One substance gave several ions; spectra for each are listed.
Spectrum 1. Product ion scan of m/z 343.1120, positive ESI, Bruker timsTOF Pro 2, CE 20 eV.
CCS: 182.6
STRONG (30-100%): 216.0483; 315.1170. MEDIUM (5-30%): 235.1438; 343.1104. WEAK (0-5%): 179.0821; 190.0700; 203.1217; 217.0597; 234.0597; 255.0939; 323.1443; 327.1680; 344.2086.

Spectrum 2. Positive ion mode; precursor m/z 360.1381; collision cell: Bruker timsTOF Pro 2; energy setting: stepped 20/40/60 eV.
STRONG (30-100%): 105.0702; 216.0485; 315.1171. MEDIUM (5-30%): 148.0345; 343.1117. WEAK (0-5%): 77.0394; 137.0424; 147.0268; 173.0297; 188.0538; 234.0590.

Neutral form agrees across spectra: 359.1313 from 343.1120 as [M+H-NH3]+, 359.1308 from 360.1381 as [M+H]+.
Formula	C18H21N3O3S
Fragments	from the [M+H]+ precursor, 343.1117 C18H19N2O3S+, 315.1171 C17H19N2O2S+, 216.0485 C12H10NOS+, 105.0702 C8H9+
Smiles	Cc1ccc(Cc2nc(C(=O)N3CCOC(C)C3C(N)=O)cs2)cc1
